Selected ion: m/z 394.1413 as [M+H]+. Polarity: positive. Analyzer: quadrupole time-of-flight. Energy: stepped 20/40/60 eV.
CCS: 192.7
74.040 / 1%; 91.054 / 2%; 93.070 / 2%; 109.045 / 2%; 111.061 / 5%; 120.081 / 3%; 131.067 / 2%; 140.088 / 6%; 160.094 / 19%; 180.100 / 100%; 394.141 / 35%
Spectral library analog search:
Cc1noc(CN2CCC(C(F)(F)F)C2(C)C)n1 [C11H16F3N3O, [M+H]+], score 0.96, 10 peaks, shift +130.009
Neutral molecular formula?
C16H22F3N3O3S
Can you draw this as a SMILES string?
c1(S(N)(=O)=O)cccc(NC(=O)CCN2CCC(C(F)(F)F)C2(C)C)c1
What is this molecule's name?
3-[2,2-dimethyl-3-(trifluoromethyl)pyrrolidin-1-yl]-N-(3-sulfamoylphenyl)propanamide
